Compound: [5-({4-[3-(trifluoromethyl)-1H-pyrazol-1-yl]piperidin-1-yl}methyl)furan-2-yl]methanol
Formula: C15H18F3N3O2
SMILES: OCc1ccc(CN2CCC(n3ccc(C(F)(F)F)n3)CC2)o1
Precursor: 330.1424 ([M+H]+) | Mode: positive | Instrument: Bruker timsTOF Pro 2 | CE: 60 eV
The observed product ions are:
strong (>30%): 83.0499 [C5H7O+] 111.0446 [C6H7O2+]
medium (5-30%): 82.0418
weak (<5%): 65.0394 69.0344 [C4H5O+] 84.0816 [C5H10N+]
